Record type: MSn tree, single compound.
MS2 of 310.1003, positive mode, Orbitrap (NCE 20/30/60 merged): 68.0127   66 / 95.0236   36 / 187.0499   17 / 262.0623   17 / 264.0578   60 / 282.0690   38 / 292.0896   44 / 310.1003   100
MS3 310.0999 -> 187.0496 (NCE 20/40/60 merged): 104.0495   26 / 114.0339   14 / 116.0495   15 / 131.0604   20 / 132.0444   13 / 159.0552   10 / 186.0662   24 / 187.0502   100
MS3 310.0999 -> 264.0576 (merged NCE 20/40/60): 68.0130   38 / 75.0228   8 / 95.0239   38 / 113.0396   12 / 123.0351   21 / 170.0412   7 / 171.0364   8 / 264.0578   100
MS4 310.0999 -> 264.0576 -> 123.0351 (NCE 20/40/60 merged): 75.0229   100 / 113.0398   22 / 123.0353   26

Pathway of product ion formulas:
C14H14F2N3O3+ -(C2H6O)-> C12H8F2N3O2+
Question: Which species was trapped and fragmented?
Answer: [M+H]+
Question: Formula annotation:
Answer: C14H13F2N3O3
Question: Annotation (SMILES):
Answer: CCOc1cc(C(=O)Nc2cccc(OC(F)F)c2)ncn1
